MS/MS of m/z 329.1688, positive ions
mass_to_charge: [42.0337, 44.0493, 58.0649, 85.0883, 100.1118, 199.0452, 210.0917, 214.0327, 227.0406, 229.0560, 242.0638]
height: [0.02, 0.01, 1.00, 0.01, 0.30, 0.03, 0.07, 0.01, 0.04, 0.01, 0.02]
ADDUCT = [M+H]+
FORMULA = C19H24N2OS
FRAGMENTS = 210.0917 C14H12NO+, 100.1118 C6H14N+, 58.0649 C3H8N+
DIAGNOSTIC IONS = 58.0649 = dimethyliminium
GROUPS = methoxy; tertiary amine; aniline nitrogen; benzene ring
NAME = Levomepromazine
SMILES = COc1ccc2c(c1)N(CC(C)CN(C)C)c1ccccc1S2
INSTRUMENT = Orbitrap ID-X
COLLISION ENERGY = NCE 60%
